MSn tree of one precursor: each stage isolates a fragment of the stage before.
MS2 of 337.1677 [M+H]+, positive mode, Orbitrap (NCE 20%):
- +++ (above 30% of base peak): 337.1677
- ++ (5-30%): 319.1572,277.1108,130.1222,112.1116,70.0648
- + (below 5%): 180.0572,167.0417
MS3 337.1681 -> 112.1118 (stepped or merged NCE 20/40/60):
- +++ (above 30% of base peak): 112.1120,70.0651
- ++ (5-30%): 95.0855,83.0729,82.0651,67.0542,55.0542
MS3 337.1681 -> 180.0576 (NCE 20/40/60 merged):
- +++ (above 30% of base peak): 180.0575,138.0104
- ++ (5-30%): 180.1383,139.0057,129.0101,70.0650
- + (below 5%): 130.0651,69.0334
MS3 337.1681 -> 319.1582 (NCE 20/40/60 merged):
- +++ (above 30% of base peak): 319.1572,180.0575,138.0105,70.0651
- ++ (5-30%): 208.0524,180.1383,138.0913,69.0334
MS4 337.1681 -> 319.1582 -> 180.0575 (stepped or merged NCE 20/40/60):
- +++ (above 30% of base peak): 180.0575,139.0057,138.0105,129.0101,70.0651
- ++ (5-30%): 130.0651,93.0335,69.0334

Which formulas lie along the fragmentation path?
C18H26ClN2O2+ -(C11H12ClNO2)-> C7H14N+
C18H26ClN2O2+ -(C8H15NO2)-> C10H11ClN+
C18H26ClN2O2+ -(H2O)-> C18H24ClN2O+ -(C8H13NO)-> C10H11ClN+
Formula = C18H25ClN2O2
Smiles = C1(C(=O)N2CCCC2CC(C)O)CCN(c2ccccc2Cl)C1
